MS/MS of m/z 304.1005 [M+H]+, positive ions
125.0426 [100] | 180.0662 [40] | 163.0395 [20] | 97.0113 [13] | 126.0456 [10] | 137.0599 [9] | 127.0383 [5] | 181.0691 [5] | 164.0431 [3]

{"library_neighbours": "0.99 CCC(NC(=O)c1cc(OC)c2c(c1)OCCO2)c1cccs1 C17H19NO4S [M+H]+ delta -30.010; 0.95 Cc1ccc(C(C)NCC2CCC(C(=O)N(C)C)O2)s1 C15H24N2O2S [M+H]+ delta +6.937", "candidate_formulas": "C16H17NO3S (+1.0 ppm), C17H10FN5 (+4.0 ppm), C13H19Cl2N3O (+8.9 ppm), C12H19ClN3O2P (+9.5 ppm); 46 CHNOPSFCl formulas within 10 ppm", "formula": "C16H17NO3S", "fragments": "180.0662 C9H10NO3+; 163.0395 C9H7O3+; 137.0599 C8H9O2+; 125.0426 C7H9S+; 97.0113 C5H5S+", "smiles": "CCC(NC(=O)c1ccc2c(c1)OCCO2)c1cccs1", "name": "N-[1-(thiophen-2-yl)propyl]-2,3-dihydro-1,4-benzodioxine-6-carboxamide", "instrument": "Bruker timsTOF Pro 2", "collision_energy": "20 eV", "ccs": "169.7"}
